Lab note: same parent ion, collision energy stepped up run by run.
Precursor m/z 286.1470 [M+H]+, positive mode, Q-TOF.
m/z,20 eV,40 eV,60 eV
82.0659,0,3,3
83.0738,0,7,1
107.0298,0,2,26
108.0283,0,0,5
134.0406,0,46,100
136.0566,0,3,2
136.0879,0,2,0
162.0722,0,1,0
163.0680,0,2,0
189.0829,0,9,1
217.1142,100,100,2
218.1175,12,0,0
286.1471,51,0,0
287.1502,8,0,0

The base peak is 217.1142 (C13H14FN2+) when the collision energy is low and 134.0406 (C8H5FN+) when it is high.
1. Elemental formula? C15H16FN5
2. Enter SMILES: N#Cc1ccc(F)cc1CN1CCCCC1c1nc[nH]n1
